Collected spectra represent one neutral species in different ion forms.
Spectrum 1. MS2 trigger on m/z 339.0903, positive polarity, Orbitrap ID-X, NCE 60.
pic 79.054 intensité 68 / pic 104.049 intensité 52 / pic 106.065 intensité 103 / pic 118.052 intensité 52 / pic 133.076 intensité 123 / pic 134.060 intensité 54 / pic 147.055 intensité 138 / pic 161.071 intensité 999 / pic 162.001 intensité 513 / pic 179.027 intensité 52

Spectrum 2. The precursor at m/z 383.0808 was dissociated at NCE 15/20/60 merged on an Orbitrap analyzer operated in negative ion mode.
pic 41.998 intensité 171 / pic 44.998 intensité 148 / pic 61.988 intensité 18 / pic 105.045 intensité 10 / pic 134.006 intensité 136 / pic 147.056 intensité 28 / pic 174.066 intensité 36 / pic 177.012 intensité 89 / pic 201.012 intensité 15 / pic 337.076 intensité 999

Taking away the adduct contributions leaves 338.0830 from 339.0903 as [M+H]+; 338.0826 from 383.0808 as [M+HCOO]-.
1. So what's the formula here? C17H14N4O2S
2. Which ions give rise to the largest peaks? from the [M+H]+ precursor, 179.027 C8H7N2OS+, 162.001 C8H4NOS+, 161.071 C9H9N2O+, 147.055 C8H7N2O+, 133.076 C8H9N2+
3. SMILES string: Cn1nccc1-c1ccc(CNC(=O)c2ccc3ncsc3c2)o1
